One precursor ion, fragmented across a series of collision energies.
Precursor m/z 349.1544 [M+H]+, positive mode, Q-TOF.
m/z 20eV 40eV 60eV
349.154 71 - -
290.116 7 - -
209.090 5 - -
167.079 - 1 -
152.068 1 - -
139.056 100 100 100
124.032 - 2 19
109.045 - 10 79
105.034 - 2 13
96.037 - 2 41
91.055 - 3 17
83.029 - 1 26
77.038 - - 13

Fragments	139.056 C8H8FO+; 124.032 C7H5FO+; 109.045 C7H6F+; 105.034 C7H5O+; 96.037 C6H5F+; 91.055 C7H7+; 83.029 C5H4F+; 77.038 C6H5+
Formula	C16H20F4N2O2
Smiles	COc1cccc(CN2CC(NC(C)=O)CCC2C(F)(F)F)c1F
Name	N-{1-[(2-fluoro-3-methoxyphenyl)methyl]-6-(trifluoromethyl)piperidin-3-yl}acetamide
